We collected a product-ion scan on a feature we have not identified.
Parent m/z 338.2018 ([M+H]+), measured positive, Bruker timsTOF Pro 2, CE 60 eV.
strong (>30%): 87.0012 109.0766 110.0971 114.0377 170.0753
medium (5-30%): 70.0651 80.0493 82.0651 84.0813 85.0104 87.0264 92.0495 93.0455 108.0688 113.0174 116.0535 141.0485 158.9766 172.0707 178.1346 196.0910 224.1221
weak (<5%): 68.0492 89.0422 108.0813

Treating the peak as [M+H]+ leaves a neutral of 338.2018 - 1.0073 = 337.1945 Da.
For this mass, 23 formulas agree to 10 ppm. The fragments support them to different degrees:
C13H28FN5O2S -0.7 ppm, 88%
C14H32N3O2PS -2.3 ppm, 88%
C16H27N5OS +2.6 ppm, 95%
C14H29FN3O3P +4.4 ppm, 73%
C16H24FN5O2 +9.3 ppm, 65%
The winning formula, C16H27N5OS, shows a +2.6 ppm deviation and RDBE 6.
Explaining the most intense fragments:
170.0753 C7H12N3S+, loss of C9H16N2O
110.0971 C7H12N+, loss of C9H16N4OS
109.0766 C6H9N2+, loss of C10H19N3OS
87.0012 C2H3N2S+, loss of C14H25N3O
70.0651 C4H8N+, loss of C12H20N4OS; pyrrolinium (proline/pyrrolidine immonium)
The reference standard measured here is 1-[1-(3-tert-butyl-1,2,4-thiadiazol-5-yl)piperidin-4-yl]pyrrolidine-2-carboxamide, C16H27N5OS, CC(C)(C)c1nsc(N2CCC(N3CCCC3C(N)=O)CC2)n1.
